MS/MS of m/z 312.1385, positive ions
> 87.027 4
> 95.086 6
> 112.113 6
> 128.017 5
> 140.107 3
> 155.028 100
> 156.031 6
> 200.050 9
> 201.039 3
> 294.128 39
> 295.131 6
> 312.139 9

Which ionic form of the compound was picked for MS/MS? [M+H]+
Formula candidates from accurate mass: C11H22FN3O4S (-0.9 ppm), C14H18F5NO (+1.2 ppm), C14H21N3O3S (+2.8 ppm), C12H23FNO5P (+4.6 ppm); 33 CHNOPSFCl formulas within 10 ppm
Determine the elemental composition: C14H21N3O3S
Best-matching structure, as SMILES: Cc1nc(NC(=O)C(=O)NCC2(O)CCCCC2)sc1C
Instrument: Bruker timsTOF Pro 2
CE: stepped 20/40/60 eV
Collision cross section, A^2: 179.2
